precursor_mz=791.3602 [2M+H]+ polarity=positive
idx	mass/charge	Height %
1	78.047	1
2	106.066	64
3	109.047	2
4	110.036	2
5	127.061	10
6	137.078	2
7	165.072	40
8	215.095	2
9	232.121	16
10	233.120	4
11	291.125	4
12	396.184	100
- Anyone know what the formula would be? C21H22FN5O2
- formula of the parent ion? C42H45F2N10O4+
- Structure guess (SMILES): O=C(Nc1ccn(CCc2ccncc2)n1)NC1CCCOc2cc(F)ccc21
- Structure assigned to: 1-(8-fluoro-2,3,4,5-tetrahydro-1-benzoxepin-5-yl)-3-{1-[2-(pyridin-4-yl)ethyl]-1H-pyrazol-3-yl}urea
- Instrument: Bruker timsTOF Pro 2
- Which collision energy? 20/40/60 eV combined
- CCS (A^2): 257.6
